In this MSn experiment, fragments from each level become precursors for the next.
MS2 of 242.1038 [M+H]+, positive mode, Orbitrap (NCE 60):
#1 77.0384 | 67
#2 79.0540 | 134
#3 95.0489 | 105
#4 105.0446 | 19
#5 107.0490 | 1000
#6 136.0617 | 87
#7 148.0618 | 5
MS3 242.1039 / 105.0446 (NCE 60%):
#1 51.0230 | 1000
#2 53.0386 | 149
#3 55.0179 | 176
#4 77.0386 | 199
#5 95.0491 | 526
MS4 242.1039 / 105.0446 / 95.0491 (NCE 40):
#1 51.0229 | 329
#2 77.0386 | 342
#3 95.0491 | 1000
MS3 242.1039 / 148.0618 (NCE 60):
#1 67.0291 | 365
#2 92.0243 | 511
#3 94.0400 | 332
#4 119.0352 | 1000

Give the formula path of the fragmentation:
C12H12N5O+, minus C6H6O gives C6H6N5+
{"formula": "C12H11N5O", "smiles": "Oc1cccc(CNc2ncnc3nc[nH]c23)c1"}
